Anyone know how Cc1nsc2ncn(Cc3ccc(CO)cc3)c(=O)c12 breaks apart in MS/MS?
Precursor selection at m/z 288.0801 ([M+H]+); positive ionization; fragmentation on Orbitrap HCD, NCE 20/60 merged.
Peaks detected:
MODERATE [5-30%]:
159.056; 187.051
MAJOR [above 30% of base peak]:
91.054 [C7H7+]; 93.070 [C7H9+]; 95.049; 121.065 [C8H9O+]; 168.023 [C6H6N3OS+]; 288.082 [C14H14N3O2S+]
